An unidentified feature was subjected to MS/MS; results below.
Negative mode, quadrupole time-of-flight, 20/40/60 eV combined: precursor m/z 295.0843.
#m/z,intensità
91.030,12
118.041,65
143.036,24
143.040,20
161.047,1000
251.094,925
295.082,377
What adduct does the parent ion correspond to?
[M-H]-
State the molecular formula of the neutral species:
C15H12N4O3
Putative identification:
4-[({[1,2,4]triazolo[4,3-a]pyridin-6-yl}formamido)methyl]benzoic acid
Top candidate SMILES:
c1cc(C(=O)O)ccc1CNC(=O)c1ccc2nncn2c1
